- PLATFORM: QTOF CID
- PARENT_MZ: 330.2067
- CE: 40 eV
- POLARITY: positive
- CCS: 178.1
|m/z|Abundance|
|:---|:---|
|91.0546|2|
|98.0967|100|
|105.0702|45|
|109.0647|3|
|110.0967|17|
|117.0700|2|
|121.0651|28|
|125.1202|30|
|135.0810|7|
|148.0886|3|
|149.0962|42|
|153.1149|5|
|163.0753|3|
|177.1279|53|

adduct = [M+H-NH3]+
neutral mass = 346.2256
precursor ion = C20H28NO3+
fragments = 177.1279 C12H17O+, 149.0962 C10H13O+, 135.0810 C9H11O+, 125.1202 C8H15N+, 121.0651 C8H9O+, 110.0967 C7H12N+, 105.0702 C8H9+, 98.0967 C6H12N+
formula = C20H30N2O3
rdbe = 7
groups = amide, benzene ring, piperidine
smiles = NC(=O)C1CC(C)CCN1C(=O)C(C)Oc1cc(C)ccc1C(C)C
